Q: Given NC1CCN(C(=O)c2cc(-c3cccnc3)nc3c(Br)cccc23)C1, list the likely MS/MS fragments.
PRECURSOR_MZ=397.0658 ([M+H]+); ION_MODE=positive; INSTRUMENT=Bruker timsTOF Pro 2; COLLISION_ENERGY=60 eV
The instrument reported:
204.069 Th, 100 = C14H8N2+
282.988 Th, 67 = C14H8BrN2+
203.061 Th, 27 = C14H7N2+
284.991 Th, 12
205.961 Th, 7 = C9H5BrN+
177.058 Th, 7
176.050 Th, 3
CCS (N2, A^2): 194.6
